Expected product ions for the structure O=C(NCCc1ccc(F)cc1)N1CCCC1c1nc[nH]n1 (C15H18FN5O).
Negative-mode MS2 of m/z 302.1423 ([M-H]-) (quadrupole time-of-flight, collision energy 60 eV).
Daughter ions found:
Dominant: 93.0208 109.0521 137.0836. Intermediate: 68.0253 82.0408 94.0283 135.0677. Minor: 108.0568.
CCS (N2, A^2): 170.2
